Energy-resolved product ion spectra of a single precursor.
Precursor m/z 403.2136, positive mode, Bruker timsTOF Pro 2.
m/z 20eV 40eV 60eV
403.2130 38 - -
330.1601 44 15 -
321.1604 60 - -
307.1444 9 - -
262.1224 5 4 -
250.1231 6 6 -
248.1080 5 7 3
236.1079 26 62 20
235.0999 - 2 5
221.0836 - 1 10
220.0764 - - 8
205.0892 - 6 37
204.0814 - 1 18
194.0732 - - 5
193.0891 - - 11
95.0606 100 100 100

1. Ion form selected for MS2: [M+H]+
2. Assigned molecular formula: C24H26N4O2
3. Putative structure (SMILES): COc1ccc(-c2[nH]c3ccccc3c2CCC(=O)N(C)Cc2cnn(C)c2)cc1
4. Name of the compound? 3-[2-(4-methoxyphenyl)-1H-indol-3-yl]-N-methyl-N-[(1-methyl-1H-pyrazol-4-yl)methyl]propanamide
